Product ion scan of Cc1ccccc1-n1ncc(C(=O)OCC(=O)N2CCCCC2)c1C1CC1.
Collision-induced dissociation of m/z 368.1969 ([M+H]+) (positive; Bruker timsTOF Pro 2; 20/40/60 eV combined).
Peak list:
Peak m/z | 98.097 | 155.069 | 169.078 | 170.097 | 180.081 | 182.085 | 196.100 | 197.108 | 198.106 | 225.103 | 368.198
rel_int | 9 | 5 | 6 | 11 | 7 | 17 | 8 | 49 | 10 | 100 | 75
ion | C6H12N+ | C8H11O3+ | C11H9N2+ | - | C13H10N+ | C12H10N2+ | C13H12N2+ | C13H13N2+ | - | C14H13N2O+ | C21H26N3O3+
Ion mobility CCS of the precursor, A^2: 195.8
